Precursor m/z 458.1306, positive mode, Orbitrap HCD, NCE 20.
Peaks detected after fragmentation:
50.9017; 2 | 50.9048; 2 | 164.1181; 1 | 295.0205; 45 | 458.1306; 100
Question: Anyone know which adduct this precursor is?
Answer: [M+H]+
Question: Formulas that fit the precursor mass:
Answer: C18H27ClF3N3OS2 (-0.6 ppm), C21H23N5O3S2 (-2.0 ppm), C13H31Cl2FN5O3PS (-2.9 ppm); 147 CHNOPSFCl formulas within 5 ppm
Question: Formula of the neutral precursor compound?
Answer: C21H23N5O3S2
Question: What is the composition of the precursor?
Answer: C21H24N5O3S2+
Question: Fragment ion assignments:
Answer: 295.0205 C12H11N2O3S2+
Question: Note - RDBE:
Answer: 13
Question: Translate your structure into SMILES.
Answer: O=C(c1ccc(NC2=NC3CS(=O)(=O)CC3S2)cc1)N1CCN(c2ccccn2)CC1
